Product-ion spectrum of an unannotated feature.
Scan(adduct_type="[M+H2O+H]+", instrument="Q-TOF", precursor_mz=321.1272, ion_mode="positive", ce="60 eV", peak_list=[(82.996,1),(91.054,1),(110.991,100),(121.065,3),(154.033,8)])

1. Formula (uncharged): C16H18N2O2S
2. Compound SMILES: COc1ccc(C2CNCCN2C(=O)c2cccs2)cc1
